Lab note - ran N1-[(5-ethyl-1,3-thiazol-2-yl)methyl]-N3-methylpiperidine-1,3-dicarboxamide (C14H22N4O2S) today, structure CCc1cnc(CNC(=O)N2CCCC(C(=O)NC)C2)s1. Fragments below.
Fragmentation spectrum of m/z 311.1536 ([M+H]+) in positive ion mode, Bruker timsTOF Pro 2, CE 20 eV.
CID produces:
# mass/charge height
112.0761 3
126.0377 9
143.1184 100
169.0436 33
311.1540 7
